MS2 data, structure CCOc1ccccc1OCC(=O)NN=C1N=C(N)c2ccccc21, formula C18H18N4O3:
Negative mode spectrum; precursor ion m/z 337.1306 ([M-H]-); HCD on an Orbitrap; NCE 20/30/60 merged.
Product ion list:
# mass/charge  Relative intensity
109.0286  100
137.0596  58
108.0208  56
199.0610  42
337.1283  39
159.0663  27
143.0603  22
102.0340  20
